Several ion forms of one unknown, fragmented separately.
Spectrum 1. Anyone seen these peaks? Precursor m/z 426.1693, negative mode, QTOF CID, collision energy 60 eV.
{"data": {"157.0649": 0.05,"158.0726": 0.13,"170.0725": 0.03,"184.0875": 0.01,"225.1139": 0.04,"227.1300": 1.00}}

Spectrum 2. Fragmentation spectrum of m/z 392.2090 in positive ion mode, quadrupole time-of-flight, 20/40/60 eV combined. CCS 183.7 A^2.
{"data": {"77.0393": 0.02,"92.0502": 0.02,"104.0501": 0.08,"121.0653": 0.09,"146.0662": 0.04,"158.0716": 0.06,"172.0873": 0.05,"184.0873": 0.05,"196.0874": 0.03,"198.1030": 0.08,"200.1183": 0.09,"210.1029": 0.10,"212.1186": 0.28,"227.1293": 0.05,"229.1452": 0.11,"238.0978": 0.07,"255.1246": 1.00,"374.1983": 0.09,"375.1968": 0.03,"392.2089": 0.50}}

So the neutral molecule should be 391.1999 from 426.1693 as [M+Cl]-, 391.2017 from 392.2090 as [M+H]+.
Suggest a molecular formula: C22H25N5O2. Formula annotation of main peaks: from the [M+Cl]- precursor, 227.1300 C13H15N4-, 225.1139 C13H13N4-, 158.0726 C9H8N3-. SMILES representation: c1c(CO)cccc1CNC(=O)N1CCCC(c2n[nH]c(-c3ccccc3)n2)C1.
